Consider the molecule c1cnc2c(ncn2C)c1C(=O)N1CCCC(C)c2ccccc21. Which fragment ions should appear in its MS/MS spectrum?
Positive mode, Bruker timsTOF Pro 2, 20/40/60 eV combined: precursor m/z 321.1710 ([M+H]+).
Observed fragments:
91.0298 / 5%; 105.0456 / 6%; 132.0565 / 71% = C7H6N3+; 150.0671 / 5%; 160.0516 / 57% = C8H6N3O+; 178.0622 / 3%; 321.1726 / 100% = C19H21N4O+
